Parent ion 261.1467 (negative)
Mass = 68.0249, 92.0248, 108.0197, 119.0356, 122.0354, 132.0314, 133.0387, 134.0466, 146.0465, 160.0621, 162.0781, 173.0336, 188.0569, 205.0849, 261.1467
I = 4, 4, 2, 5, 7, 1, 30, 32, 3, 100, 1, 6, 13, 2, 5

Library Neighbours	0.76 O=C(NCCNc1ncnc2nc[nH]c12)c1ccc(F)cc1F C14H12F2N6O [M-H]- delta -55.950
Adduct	[M-H]-
Formula	C12H18N6O
Precursor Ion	C12H17N6O-
Smiles	CC(Nc1ncnc2nc[nH]c12)C(=O)NC(C)(C)C
Instrument	Orbitrap ID-X
Collision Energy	NCE 45
